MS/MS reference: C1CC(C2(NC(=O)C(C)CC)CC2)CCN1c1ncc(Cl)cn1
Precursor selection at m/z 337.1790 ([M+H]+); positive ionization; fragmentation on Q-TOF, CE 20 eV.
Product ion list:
85.065	3	C5H9O+
112.112	3	C7H14N+
124.113	5	C8H14N+
196.170	10	C12H22NO+
236.095	47	C12H15ClN3+
253.122	100	C12H18ClN4+
337.179	54	C17H26ClN4O+
Ion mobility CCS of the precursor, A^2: 175.8
